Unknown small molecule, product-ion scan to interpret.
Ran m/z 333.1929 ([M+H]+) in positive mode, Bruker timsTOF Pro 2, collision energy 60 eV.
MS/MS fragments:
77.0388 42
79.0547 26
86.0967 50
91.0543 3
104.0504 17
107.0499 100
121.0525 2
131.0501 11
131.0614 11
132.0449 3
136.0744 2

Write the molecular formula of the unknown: C17H24N4O3
Report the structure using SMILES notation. COc1ccccc1C(NC(=O)CN(C)C(C)C)c1noc(C)n1
